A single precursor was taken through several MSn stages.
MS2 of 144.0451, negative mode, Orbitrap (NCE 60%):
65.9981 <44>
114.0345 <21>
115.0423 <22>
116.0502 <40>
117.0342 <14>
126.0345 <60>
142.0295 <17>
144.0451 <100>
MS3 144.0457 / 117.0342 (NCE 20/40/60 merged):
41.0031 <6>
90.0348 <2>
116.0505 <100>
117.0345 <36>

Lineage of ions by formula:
C9H6NO-, minus CHN gives C8H5O-
ADDUCT	[M-H]-
FORMULA	C9H7NO
CLASS	Organoheterocyclic compounds > Indoles and derivatives > Indoles
NP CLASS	Alkaloids; Tryptophan alkaloids
NAME	INDOLE-3-CARBOXALDEHYDE
SMILES	O=Cc1c[nH]c2ccccc12
REPORTED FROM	Isatis tinctoria, Taraxacum mongolicum, Taraxacum formosanum and 16 more
